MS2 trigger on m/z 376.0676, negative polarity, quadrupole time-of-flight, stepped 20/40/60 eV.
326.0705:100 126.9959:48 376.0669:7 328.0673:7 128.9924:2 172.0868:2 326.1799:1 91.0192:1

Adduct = [M-H]-
Candidate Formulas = C13H20ClN5O2S2 (+0.5 ppm), C18H14ClF2N3O2 (+1.6 ppm), C11H16F4N3O5P (-4.0 ppm), C14H18F2N3O3PS (-6.8 ppm), C14H9F6N5O (+9.9 ppm); 145 CHNOPSFCl formulas within 10 ppm
Formula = C18H14ClF2N3O2
Precursor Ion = C18H13ClF2N3O2-
Fragments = 326.0705 C17H13ClN3O2-; 126.9959 C6H4ClO-
Smiles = Cc1cn(-c2ccccc2)nc1NC(=O)c1cc(Cl)ccc1OC(F)F
